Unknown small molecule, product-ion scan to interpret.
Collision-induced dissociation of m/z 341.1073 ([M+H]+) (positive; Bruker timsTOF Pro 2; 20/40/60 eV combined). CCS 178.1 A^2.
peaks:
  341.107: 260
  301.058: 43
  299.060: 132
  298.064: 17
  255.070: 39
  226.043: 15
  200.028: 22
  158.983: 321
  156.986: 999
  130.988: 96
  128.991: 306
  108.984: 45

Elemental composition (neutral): C16H18ClFN2O3. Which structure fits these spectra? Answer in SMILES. CC1CC(N2CCN(C(=O)c3ccc(F)cc3Cl)CC2)C(=O)O1. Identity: 3-[4-(2-chloro-4-fluorobenzoyl)piperazin-1-yl]-5-methyloxolan-2-one.
